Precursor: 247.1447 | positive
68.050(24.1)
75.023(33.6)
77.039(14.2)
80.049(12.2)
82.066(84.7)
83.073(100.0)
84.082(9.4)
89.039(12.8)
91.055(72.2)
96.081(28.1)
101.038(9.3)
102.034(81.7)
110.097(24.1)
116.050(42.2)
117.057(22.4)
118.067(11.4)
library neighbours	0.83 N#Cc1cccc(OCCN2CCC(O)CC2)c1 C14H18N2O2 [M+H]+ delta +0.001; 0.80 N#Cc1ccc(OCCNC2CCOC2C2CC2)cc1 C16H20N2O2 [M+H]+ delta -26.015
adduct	[M+H]+
candidate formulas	C14H18N2O2 (+2.4 ppm), C13H23ClO2 (-5.0 ppm), C9H19ClN6 (+5.9 ppm), C9H18F4N2O (+7.7 ppm); 8 CHNOPSFCl formulas within 10 ppm
formula	C14H18N2O2
precursor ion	C14H19N2O2+
smiles	N#Cc1cccc(OCCN2CCCC(O)C2)c1
instrument	Bruker timsTOF Pro 2
collision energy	60 eV
ccs	163.8
